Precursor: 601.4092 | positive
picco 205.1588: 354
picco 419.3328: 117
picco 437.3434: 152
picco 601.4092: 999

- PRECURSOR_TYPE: [M+H-H2O]+
- Monoisotopic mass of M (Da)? 618.4132
- Molecular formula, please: C36H58O8
- What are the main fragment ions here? 437.3434 C30H45O2+; 419.3328 C30H43O+; 205.1588 C14H21O+
- To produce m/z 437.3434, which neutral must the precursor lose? C6H12O5
- What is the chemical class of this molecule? Prenol lipids
- Functional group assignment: alcohol; glycoside
- Annotated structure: CC1OC(OC2CCC3(C)C(CCC4(C)C3C=CC35OCC6(CCC(C)(C)CC63)C(O)CC45C)C2(C)CO)C(O)C(O)C1O
- Instrument: Orbitrap ID-X
- Energy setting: NCE 20%
